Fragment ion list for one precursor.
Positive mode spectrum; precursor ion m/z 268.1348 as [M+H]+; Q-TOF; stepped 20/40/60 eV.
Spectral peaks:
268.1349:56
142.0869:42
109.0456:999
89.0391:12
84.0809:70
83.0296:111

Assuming [M+H]+, subtracting the adduct gives 268.1348 - 1.0073 = 267.1275 Da for the neutral.
16 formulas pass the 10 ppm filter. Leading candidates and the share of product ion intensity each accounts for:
C14H18FNO3 +1.7 ppm, 100%
C7H15F2N7O2 +7.5 ppm, 18%
C12H15F2N5 -7.6 ppm, 97%
C9H21N3O4S +8.4 ppm, 18%
For C14H18FNO3, m/z 142.0869 corresponds to C7H12NO2+; C12H15F2N5 offers no such fragment.
Scoring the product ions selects C14H18FNO3 (mass error +1.7 ppm, RDBE 6).
Diagnostic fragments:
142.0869 C7H12NO2+, loss of C7H7FO
109.0456 C7H6F+, loss of C7H13NO3; fluorobenzyl
84.0809 C5H10N+, loss of C9H9FO3; tetrahydropyridinium (piperidine type)
The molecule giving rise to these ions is O=C(CO)N1CCCC(OCc2ccccc2F)C1 (C14H18FNO3).
